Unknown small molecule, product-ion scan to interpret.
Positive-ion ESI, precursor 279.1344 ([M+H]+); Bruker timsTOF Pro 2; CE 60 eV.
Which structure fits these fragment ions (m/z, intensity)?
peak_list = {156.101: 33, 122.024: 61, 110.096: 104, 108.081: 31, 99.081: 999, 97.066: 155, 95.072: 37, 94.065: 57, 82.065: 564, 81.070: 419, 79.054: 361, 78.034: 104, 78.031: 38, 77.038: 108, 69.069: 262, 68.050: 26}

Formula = C14H18N2O4
Smiles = CN(CC1CCOCC1)C(=O)c1ccc(C(=O)O)nc1
